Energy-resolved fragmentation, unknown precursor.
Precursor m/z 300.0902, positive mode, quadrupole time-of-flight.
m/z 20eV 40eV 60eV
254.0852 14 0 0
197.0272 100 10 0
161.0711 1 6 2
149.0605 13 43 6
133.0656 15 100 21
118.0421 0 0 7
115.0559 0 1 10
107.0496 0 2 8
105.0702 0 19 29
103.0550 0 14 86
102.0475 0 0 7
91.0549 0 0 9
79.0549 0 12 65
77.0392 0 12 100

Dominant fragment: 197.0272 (C9H9O3S+) at low energy, 77.0392 (C6H5+) at high energy.
ADDUCT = [M+H]+
FRAGMENTS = 254.0852 C12H16NO3S+; 197.0272 C9H9O3S+; 133.0656 C9H9O+; 105.0702 C8H9+; 103.0550 C8H7+; 79.0549 C6H7+; 77.0392 C6H5+
FORMULA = C13H17NO5S
SMILES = CC1Cc2cc(S(=O)(=O)N(C)C(C)C(=O)O)ccc2O1
